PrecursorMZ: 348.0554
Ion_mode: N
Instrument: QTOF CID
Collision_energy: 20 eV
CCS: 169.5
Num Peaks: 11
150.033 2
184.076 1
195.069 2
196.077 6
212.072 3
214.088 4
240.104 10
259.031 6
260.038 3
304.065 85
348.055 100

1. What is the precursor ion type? [M-H]-
2. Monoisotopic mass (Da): 349.0620
3. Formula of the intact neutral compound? C16H15NO6S
4. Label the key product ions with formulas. 304.065 C15H14NO4S-; 260.038 C13H10NO3S-
5. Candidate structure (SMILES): Cc1cccc(NS(=O)(=O)c2cccc3c2OCCO3)c1C(=O)O
